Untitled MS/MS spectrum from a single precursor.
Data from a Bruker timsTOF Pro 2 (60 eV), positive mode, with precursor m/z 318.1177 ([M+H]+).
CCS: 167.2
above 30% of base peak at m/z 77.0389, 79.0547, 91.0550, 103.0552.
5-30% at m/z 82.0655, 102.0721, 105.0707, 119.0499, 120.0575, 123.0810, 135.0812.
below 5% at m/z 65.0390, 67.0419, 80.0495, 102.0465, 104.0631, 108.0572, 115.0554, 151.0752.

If [M+H]+ is correct, the neutral compound is 318.1177 - 1.0073 = 317.1104 Da.
Formula: C14H20FNO4S, +2.3 ppm, RDBE 5 (one of 48 candidates at 10 ppm).
Breaking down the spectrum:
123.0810 C8H11O+, loss of C6H10FNO3S
120.0575 C8H8O+, loss of C6H13FNO3S
105.0707 C5H10FO+, loss of C9H11NO3S
103.0552 C5H8FO+, loss of C9H13NO3S
102.0721 C5H9FN+, loss of C9H12O4S
91.0550 C4H8FO+, loss of C10H13NO3S
82.0655 C5H8N+, loss of C9H13FO4S
80.0495 C5H6N+, loss of C9H15FO4S
77.0389 C6H5+, loss of C8H16FNO4S; phenyl
Possible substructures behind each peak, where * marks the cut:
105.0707 *CC(F)CC(*)CO
103.0552 *CC(F)CC(*)CO
102.0721 *CC1CC(F)CN1*
91.0550 *C(F)CC(*)CO
Hence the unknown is COc1cc(C)c(S(=O)(=O)N2CC(F)CC2CO)cc1C, corresponding to C14H20FNO4S.
Note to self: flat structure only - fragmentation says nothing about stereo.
